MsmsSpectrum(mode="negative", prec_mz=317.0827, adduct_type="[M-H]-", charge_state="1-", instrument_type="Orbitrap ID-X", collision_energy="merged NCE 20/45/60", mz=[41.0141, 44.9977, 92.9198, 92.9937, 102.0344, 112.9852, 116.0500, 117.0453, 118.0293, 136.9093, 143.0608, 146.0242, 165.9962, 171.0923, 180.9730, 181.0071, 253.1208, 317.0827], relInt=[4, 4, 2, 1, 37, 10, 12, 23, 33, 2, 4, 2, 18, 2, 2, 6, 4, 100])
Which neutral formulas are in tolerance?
C13H14N6O2S (+0.3 ppm), C11H23ClO6S (-1.3 ppm), C20H14O4 (+2.4 ppm), C11H24FO3PS2 (+3.5 ppm), C10H21ClFN2O4P (-3.7 ppm); 37 CHNOPSFCl formulas within 5 ppm
Q: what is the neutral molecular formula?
C13H14N6O2S
Can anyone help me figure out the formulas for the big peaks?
181.0071 C7H5N2O2S-; 165.9962 C7H4NO2S-; 102.0344 C7H4N-
Give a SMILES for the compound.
N#Cc1ccc(S(=O)(=O)NC2CCc3nnnn3CC2)cc1
Molecule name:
4-cyano-N-{5H,6H,7H,8H,9H-[1,2,3,4]tetrazolo[1,5-a]azepin-7-yl}benzene-1-sulfonamide
